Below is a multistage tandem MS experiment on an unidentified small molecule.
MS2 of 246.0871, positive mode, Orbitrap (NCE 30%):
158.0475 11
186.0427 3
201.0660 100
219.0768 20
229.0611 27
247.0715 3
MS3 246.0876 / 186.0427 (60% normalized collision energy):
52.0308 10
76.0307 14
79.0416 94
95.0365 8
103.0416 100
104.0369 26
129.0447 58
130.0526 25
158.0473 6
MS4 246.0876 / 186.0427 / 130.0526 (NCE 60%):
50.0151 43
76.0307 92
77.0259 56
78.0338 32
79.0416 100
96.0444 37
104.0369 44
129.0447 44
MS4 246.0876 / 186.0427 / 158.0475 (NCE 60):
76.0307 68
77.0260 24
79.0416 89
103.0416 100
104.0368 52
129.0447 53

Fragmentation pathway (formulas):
C12H12N3O3+, minus C2H6NO gives C10H6N2O2+, minus C2O2 gives C8H6N2+
C12H12N3O3+, minus C2H6NO gives C10H6N2O2+, minus CO gives C9H6N2O+
Adduct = [M+H]+
Formula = C12H11N3O3
Class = Bipyridines and oligopyridines
Name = Dipyrimicin B
Smiles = COc1cc(C(N)=O)nc(-c2ccccn2)c1O
